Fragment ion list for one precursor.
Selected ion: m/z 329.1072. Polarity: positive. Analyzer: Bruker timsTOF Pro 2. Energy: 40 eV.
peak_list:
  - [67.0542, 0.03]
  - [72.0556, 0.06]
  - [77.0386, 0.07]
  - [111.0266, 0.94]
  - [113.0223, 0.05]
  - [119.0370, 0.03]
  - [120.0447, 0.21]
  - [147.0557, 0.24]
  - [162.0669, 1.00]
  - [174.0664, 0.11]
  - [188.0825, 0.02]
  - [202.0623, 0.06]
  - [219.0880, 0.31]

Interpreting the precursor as [M+H]+ gives M = 329.1072 - 1.0073, i.e. 328.0999 Da.
Mass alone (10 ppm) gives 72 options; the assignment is C16H16N4O2S, error +1.6 ppm, RDBE 11.
Key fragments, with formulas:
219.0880 C10H11N4O2+, loss of C6H6S
202.0623 C10H8N3O2+, loss of C6H9NS
174.0664 C9H8N3O+, loss of C7H9NOS
162.0669 C8H8N3O+, loss of C8H9NOS
120.0447 C7H6NO+, loss of C9H11N3OS
111.0266 C6H7S+, loss of C10H10N4O2
77.0386 C6H5+, loss of C10H12N4O2S; phenyl
Cleavage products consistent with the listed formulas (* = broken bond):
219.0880 *NC(=O)COc1ccccc1-c1nnc[nH]1
202.0623 *C(=O)COc1ccccc1-c1nnc[nH]1
174.0664 *COc1ccccc1-c1nnc[nH]1
162.0669 *Oc1ccccc1-c1nnc[nH]1
This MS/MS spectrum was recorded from c1(-c2ccccc2OCC(=O)NC(C)c2cccs2)nnc[nH]1, which has the formula C16H16N4O2S.
Configuration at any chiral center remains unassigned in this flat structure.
